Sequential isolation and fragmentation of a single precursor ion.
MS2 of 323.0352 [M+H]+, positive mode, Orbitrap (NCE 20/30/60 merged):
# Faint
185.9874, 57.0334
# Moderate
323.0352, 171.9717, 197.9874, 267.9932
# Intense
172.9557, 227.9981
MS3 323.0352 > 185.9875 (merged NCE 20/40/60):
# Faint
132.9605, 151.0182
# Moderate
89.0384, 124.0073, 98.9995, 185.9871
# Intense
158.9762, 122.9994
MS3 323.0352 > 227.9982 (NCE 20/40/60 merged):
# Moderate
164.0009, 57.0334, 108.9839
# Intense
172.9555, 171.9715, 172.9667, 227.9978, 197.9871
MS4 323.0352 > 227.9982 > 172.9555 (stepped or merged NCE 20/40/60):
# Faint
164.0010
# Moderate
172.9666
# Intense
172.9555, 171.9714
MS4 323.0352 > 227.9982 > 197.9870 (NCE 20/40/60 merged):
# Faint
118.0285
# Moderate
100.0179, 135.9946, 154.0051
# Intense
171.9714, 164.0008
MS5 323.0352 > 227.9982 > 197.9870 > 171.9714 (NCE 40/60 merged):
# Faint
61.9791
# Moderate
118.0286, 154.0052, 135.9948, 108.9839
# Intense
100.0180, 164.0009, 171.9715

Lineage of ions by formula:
C15H13Cl2N2O2+ -(C7H7NO2)-> C8H6Cl2N+
C15H13Cl2N2O2+ -(C5H5NO)-> C10H8Cl2NO+ -(C3H5N)-> C7H3Cl2O+
C15H13Cl2N2O2+ -(C5H5NO)-> C10H8Cl2NO+ -(CH2O)-> C9H6Cl2N+ -(C2H2)-> C7H4Cl2N+
Question: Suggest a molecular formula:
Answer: C15H12Cl2N2O2
Question: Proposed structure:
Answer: O=C(c1ccc(Cl)cc1Cl)N1CC(Oc2ccncc2)C1
